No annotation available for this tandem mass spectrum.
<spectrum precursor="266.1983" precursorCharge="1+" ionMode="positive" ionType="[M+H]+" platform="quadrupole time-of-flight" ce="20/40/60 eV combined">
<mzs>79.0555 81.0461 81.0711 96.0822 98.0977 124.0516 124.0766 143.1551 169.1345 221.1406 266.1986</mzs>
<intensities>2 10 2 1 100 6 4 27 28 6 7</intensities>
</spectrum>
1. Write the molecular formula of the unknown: C13H23N5O
2. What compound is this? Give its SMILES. CN(C)CC1CCN(C(=O)NCc2cc[nH]n2)CC1
